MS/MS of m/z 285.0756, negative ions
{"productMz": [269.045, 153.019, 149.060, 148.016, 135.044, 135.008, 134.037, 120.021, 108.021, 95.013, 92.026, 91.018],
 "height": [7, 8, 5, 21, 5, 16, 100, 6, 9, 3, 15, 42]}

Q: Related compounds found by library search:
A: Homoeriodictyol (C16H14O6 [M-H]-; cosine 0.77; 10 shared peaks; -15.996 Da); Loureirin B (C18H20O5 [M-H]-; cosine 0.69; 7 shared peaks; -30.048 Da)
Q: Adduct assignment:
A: [M-H]-
Q: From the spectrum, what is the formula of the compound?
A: C16H14O5
Q: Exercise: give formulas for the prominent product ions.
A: 135.008 C7H3O3-, 134.037 C8H6O2-, 108.021 C6H4O2-, 92.026 C6H4O-, 91.018 C6H3O-
Q: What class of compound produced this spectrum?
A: Phenylpropanoids and polyketides / Linear 1,3-diarylpropanoids
Q: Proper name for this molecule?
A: Homobutein
Q: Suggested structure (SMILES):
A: COc1cc(C=CC(=O)c2ccc(O)cc2O)ccc1O
Q: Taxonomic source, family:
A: Fabaceae
Q: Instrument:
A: Orbitrap ID-X
Q: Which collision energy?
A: NCE 60
